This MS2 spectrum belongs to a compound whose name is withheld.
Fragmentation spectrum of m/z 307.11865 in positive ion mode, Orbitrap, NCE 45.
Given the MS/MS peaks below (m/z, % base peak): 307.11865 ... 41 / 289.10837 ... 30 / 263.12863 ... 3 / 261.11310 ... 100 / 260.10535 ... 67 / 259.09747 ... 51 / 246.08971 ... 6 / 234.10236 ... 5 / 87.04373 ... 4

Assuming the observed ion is [M+H]+, M is 307.11865 - 1.0073 = 306.1114 Da.
Formula: C17H14N4O2, -1.0 ppm, RDBE 13 (one of 26 candidates at 5 ppm).
Which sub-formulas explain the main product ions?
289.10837 C17H13N4O+, loss of water (H2O)
263.12863 C16H15N4+, loss of carbon dioxide (CO2)
261.11310 C16H13N4+, loss of formic acid (or H2O + CO) (CH2O2)
260.10535 C16H12N4+, loss of CH3O2
259.09747 C16H11N4+, loss of CH4O2
Correct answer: Cc1ccc(C(=O)O)cc1Nc1nccc(-c2cccnc2)n1 with formula C17H14N4O2
